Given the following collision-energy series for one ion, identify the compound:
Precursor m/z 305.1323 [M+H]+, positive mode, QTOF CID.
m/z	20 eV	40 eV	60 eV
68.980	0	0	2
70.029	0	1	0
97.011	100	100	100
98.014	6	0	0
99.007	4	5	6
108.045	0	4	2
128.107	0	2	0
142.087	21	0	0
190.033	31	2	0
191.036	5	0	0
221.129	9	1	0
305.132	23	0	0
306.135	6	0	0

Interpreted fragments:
190.033 C10H8NOS+, 142.087 C7H12NO2+, 97.011 C5H5S+
Proposed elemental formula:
C16H20N2O2S
Write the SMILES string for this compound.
CC1(C)CN(C(=O)c2cccn2Cc2cccs2)CCO1
